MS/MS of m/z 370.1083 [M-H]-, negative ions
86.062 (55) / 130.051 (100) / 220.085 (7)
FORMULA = C15H21N3O6S
PRECURSOR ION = C15H20N3O6S-
FRAGMENTS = 130.051 C5H8NO3-; 86.062 C4H8NO-
SMILES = O=C(Oc1cccc(NS(=O)(=O)N2CCOCC2)c1)N1CCOCC1
INSTRUMENT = Bruker timsTOF Pro 2
COLLISION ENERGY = 60 eV
CCS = 186.6
